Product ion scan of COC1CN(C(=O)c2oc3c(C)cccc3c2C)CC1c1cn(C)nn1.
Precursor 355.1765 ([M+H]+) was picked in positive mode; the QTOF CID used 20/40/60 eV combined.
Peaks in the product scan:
173.0604(100) <C11H9O2+> | 209.1039(47) <C9H13N4O2+> | 115.0548(24) <C9H7+> | 355.1773(23) <C19H23N4O3+> | 117.0703(22) <C9H9+> | 91.0545(12) | 110.0683(8)
CCS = 185.9
